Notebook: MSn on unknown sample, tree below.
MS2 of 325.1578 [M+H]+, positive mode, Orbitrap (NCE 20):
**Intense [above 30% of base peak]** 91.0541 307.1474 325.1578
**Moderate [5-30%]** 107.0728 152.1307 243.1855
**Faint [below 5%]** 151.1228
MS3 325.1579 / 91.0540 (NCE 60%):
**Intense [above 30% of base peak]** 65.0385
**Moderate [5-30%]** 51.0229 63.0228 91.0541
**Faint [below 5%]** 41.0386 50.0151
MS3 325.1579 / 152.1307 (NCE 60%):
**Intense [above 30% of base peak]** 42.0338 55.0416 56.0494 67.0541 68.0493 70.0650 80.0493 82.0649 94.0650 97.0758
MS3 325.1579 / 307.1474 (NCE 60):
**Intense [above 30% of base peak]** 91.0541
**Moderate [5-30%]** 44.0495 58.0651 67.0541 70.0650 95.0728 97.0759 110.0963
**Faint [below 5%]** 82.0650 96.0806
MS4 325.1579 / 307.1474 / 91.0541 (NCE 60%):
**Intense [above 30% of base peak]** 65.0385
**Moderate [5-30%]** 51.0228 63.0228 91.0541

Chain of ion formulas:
C16H25N2O3S+, minus C9H18N2O3S gives C7H7+
C16H25N2O3S+, minus C7H9O3S gives C9H16N2+
C16H25N2O3S+, minus H2O gives C16H23N2O2S+, minus C9H16N2O2S gives C7H7+
Give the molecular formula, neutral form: C16H24N2O3S
Annotated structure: c1cccc(CS(=O)(=O)N2CCN(CC(O)C3CC3)CC2)c1
Compound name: 1-cyclopropyl-2-(4-phenylmethanesulfonylpiperazin-1-yl)ethan-1-ol
